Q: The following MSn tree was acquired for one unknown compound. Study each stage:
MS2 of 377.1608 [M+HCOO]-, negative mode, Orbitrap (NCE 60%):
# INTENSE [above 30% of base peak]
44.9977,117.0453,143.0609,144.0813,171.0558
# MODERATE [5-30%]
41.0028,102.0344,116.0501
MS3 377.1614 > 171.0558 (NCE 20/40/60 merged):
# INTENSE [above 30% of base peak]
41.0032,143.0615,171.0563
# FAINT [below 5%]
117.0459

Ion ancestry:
C21H21N4O3- -(C11H14N2O2)-> C10H7N2O-
{"formula": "C20H20N4O", "smiles": "CC(c1cccc(C#N)c1)N(C)C(=O)CCc1[nH]nc2ccccc12"}
